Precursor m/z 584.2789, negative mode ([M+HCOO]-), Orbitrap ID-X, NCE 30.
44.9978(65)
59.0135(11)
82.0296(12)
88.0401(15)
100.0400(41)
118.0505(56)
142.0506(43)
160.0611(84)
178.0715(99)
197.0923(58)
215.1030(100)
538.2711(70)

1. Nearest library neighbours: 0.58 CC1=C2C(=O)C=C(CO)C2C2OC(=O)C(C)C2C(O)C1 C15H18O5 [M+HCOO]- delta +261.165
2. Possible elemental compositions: C21H41N5O11 (+0.8 ppm), C28H40F3N3O2S (+2.5 ppm), C24H46ClF4NO3S (-3.0 ppm); 119 CHNOPSFCl formulas within 5 ppm
3. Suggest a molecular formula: C21H41N5O11
4. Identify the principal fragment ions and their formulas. 538.2711 C21H40N5O11-; 215.1030 C9H15N2O4-; 197.0923 C9H13N2O3-; 178.0715 C6H12NO5-; 160.0611 C6H10NO4-; 142.0506 C6H8NO3-; 118.0505 C4H8NO3-; 44.9978 CHO2-
5. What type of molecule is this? Carbohydrates and carbohydrate conjugates
6. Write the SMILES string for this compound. CNC1C(OC2OC(CO)C(N)C(O)C2O)OC2CC(N)C(OC3C(N)CC(N)C(O)C3O)OC2C1O
7. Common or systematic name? apramycin
8. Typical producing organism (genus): Streptomyces
